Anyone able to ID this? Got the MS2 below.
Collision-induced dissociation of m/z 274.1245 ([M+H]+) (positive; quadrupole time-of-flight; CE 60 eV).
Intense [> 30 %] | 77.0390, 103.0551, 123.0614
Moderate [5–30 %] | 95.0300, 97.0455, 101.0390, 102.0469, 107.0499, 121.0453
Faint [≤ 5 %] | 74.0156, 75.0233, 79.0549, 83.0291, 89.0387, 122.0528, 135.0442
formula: C16H16FNO2
smiles: Cc1ccc(F)c(CNCc2ccc(C(=O)O)cc2)c1
